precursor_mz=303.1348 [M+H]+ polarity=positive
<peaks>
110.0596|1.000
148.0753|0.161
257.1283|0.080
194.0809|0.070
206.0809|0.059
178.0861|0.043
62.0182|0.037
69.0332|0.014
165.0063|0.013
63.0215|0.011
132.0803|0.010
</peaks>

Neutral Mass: 302.1267
Formula: C16H18N2O4
Fragments: 257.1283 C15H17N2O2+, 206.0809 C11H12NO3+, 194.0809 C10H12NO3+, 148.0753 C9H10NO+, 110.0596 C6H8NO+
Neutral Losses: CH2O2 (formic acid (or H2O + CO)) to 257.1283
Smiles: Cc1nc(CN2CCOc3ccccc3C2C(=O)O)oc1C
Instrument: Orbitrap ID-X
Collision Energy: 30% (normalized)
